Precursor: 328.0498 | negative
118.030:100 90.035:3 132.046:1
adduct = [M-H]-
neutral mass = 329.0567
candidate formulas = C16H12ClN3O3 (+1.1 ppm), C13H19Cl2F2NS (-3.8 ppm), C12H10F3N5OS (+3.8 ppm), C11H12ClF4N3O2 (+5.0 ppm), C11H21Cl2N3S2 (+5.1 ppm); 82 CHNOPSFCl formulas within 10 ppm
formula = C16H12ClN3O3
rdbe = 12
groups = amide; nitrile; benzene ring; aryl chloride
smiles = N#Cc1ccccc1OCC(=O)Nc1cccc(Cl)c1C(N)=O
instrument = Bruker timsTOF Pro 2
collision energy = 40 eV
ccs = 184.3
